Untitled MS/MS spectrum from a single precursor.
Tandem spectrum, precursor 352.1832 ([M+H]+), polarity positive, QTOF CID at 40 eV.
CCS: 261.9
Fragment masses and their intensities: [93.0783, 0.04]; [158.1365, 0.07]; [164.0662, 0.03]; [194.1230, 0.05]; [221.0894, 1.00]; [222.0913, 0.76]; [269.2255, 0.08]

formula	C18H23F2N3O2
smiles	Cc1nn(-c2ccc(F)cc2F)c(C)c1CNCC1(O)CCOCC1
